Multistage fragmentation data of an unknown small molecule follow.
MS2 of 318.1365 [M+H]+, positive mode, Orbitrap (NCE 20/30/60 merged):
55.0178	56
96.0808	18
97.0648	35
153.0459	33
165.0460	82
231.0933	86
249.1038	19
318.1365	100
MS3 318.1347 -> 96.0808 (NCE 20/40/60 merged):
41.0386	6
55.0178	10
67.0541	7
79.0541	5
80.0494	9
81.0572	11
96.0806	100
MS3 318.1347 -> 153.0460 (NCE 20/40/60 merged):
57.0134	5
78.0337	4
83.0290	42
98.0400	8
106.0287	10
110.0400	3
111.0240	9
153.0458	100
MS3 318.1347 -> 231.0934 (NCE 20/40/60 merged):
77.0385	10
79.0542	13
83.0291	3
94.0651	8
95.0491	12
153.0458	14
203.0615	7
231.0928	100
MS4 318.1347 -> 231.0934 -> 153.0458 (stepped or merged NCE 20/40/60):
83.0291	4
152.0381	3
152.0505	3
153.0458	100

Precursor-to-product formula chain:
C15H17FN5O2+ -(C9H7FN4O2)-> C6H10N+
C15H17FN5O2+ -(C8H11N3O)-> C7H6FN2O+
C15H17FN5O2+ -(C2H5N3O)-> C13H12FN2O+ -(C6H6)-> C7H6FN2O+
- Which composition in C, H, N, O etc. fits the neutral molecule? C15H16FN5O2
- SMILES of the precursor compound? C1CC(O)(Cn2ccnn2)CCN1c1nc2c(F)cccc2o1
